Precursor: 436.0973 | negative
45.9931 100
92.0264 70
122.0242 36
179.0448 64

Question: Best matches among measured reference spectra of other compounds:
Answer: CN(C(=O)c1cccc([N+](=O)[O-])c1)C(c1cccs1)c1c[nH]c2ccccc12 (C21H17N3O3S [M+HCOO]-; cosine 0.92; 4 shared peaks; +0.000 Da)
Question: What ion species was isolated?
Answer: [M+HCOO]-
Question: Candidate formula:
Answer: C21H17N3O3S
Question: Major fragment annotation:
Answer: 122.0242 C6H4NO2-; 45.9931 NO2-
Question: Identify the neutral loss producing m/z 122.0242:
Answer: C16H14N2O3S
Question: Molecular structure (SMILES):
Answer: O=[N+]([O-])c1ccccc1C(=O)N(C)C(c1cccs1)c1c[nH]c2ccccc12
Question: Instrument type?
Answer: Orbitrap ID-X, MSn scans merged into one pseudo-MS2
Question: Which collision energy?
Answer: NCE 15/20/40/60 merged
